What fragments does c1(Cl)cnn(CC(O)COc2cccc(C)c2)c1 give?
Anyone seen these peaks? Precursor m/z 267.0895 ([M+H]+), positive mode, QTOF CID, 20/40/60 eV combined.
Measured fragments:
**Small peaks [0-5%]** 119.0863 [C9H11+] 129.0226 [C5H6ClN2+] 141.0226 [C6H6ClN2+]
**Mid-size peaks [5-30%]** 91.0550 [C7H7+] 103.0066 [C3H4ClN2+] 115.0066 [C4H4ClN2+] 147.0815 [C10H11O+] 267.0900 [C13H16ClN2O2+]
**Big peaks [30-100%]** 159.0333 [C6H8ClN2O+]
CCS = 161.7
